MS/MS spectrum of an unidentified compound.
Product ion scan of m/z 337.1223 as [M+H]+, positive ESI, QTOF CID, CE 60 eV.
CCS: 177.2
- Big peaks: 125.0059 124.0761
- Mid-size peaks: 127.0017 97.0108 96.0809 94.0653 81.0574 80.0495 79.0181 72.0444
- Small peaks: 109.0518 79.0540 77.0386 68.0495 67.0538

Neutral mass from [M+H]+: 337.1223 - 1.0073 = 336.1150 Da.
78 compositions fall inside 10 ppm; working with C16H20N2O4S (+1.9 ppm; RDBE 8).
Major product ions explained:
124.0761 C7H10NO+, loss of C9H11NO3S
96.0809 C6H10N+, loss of C10H11NO4S
94.0653 C6H8N+, loss of C10H13NO4S
81.0574 C5H7N+, loss of C11H14NO4S
80.0495 C5H6N+, loss of C11H15NO4S
79.0181 C5H3O+, loss of C11H18N2O3S
72.0444 C3H6NO+, loss of C13H15NO3S
Which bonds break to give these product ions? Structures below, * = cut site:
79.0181 *Cc1ccc(*)o1
Record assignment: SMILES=CN(C)S(=O)(=O)c1ccc(CN2CCOc3ccccc3C2)o1; formula=C16H20N2O4S
